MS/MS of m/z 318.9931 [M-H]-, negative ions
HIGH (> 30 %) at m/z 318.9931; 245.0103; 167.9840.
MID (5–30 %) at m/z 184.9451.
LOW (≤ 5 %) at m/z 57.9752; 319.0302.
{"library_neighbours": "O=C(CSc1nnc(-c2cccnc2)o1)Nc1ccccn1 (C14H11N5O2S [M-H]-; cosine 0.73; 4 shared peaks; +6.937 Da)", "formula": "C10H7F3N4OS2", "smiles": "O=C(CSc1ccccn1)Nc1nnc(C(F)(F)F)s1", "instrument": "Orbitrap ID-X", "collision_energy": "NCE 20"}
